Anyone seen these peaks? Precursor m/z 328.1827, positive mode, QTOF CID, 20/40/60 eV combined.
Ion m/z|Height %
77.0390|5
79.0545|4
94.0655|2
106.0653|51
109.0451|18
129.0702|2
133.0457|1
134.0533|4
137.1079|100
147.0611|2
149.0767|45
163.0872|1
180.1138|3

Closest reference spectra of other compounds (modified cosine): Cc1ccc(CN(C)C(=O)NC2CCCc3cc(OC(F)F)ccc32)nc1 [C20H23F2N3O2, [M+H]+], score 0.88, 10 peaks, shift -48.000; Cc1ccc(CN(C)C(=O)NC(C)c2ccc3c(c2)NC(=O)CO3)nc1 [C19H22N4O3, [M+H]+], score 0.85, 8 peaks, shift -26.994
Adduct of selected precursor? [M+H]+
Possible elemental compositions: C21H26ClN (+0.1 ppm), C19H22FN3O (+2.2 ppm), C10H26ClN7O3 (-9.6 ppm); 29 CHNOPSFCl formulas within 10 ppm
What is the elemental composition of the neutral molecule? C19H22FN3O
Which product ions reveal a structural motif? 109.0451 = fluorobenzyl, 77.0390 = phenyl
Q: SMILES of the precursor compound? Cc1ccc(CN(C)C(=O)NC2CCCc3cc(F)ccc32)nc1
